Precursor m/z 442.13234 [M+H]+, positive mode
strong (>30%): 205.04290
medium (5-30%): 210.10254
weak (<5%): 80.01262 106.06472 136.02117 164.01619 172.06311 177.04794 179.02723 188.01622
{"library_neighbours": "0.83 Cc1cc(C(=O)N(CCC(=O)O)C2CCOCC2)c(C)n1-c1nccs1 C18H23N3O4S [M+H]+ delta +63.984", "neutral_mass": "441.1259", "candidate_formulas": "C14H27Cl2F2N3O6 (+1.3 ppm), C18H21ClF5N3O2 (+1.9 ppm), C24H19N5O2S (-2.0 ppm), C21H21Cl2N7 (+3.4 ppm), C20H28Cl2F3NS (-4.8 ppm); 124 CHNOPSFCl formulas within 5 ppm", "formula": "C24H19N5O2S", "groups": "amide; benzene ring; pyridine; thiophene; imidazole", "smiles": "CC(C(=O)Nc1ccccc1-c1cn2ccccc2n1)n1nc(-c2cccs2)ccc1=O", "instrument": "Orbitrap ID-X", "collision_energy": "NCE 60%"}
